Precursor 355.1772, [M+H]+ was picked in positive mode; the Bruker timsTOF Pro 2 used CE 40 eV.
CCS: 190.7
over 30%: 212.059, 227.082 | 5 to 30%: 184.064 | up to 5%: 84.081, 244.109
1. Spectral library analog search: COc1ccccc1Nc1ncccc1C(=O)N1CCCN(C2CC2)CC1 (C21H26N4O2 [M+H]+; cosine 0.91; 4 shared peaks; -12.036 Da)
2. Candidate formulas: C12H28ClN6O2P (-0.2 ppm), C14H25F3N4OS (-0.5 ppm), C19H22N4O3 (+2.1 ppm), C24H22N2O (-9.3 ppm); 51 CHNOPSFCl formulas within 10 ppm
3. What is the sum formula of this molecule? C19H22N4O3
4. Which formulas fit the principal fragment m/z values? 227.082 C13H11N2O2+, 212.059 C12H8N2O2+, 184.064 C11H8N2O+
5. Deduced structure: COc1ccccc1Nc1ncccc1C(=O)NC1CCCCNC1=O
